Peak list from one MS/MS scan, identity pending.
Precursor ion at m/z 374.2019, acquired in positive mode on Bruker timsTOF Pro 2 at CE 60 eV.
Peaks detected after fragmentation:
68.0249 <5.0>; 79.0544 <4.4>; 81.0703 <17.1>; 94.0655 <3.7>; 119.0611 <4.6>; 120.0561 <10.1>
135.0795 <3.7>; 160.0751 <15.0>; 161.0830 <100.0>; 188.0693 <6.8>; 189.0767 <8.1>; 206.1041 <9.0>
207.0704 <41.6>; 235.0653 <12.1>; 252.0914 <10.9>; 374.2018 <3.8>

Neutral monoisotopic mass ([M+H]+): 374.2019 - 1.0073 = 373.1946 Da
51 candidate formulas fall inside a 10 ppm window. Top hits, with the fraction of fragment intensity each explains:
C19H27N5OS +2.7 ppm, 100%
C17H29FN3O3P +4.2 ppm, 94%
C16H25F2N5O3 +5.6 ppm, 94%
C21H28ClN3O +6.8 ppm, 94%
C20H28N3O2P +7.3 ppm, 97%
Note: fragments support C19H27N5OS best. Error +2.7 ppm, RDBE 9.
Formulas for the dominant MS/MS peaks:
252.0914 C10H14N5OS+, loss of C9H14
235.0653 C10H11N4OS+, loss of C9H17N
207.0704 C9H11N4S+, loss of C10H17NO
161.0830 C8H9N4+, loss of C11H19NOS
81.0703 C6H9+, loss of C13H19N5OS
Rough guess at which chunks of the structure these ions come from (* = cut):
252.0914 *NC(=O)Cc1c(C)nc2nc(SC)nn2c1C
235.0653 *C(=O)Cc1c(C)nc2nc(SC)nn2c1C
207.0704 *Cc1c(C)nc2nc(SC)nn2c1C
161.0830 *Cc1c(C)nc2nc(*)nn2c1C
In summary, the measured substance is c1(CC(=O)NC(C)C2CC3CCC2C3)c(C)nc2nc(SC)nn2c1C, of composition C19H27N5OS.
